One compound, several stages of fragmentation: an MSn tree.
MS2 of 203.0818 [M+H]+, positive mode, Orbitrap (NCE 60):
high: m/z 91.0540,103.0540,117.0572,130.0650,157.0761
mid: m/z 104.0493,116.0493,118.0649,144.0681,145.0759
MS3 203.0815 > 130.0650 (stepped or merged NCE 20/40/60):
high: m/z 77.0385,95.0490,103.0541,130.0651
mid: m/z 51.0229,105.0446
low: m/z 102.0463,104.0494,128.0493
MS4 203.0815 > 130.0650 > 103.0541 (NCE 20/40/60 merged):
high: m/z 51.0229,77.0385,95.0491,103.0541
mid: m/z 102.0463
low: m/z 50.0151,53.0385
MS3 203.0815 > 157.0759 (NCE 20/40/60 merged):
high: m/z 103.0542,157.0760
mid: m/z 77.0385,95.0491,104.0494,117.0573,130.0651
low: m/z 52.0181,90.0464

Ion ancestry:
C11H11N2O2+ -(CH2O2)-> C10H9N2+
Deduce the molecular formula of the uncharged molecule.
C11H10N2O2
Annotated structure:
O=C(O)Cn1cncc1-c1ccccc1
Q: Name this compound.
2-(5-phenyl-1H-imidazol-1-yl)acetic acid
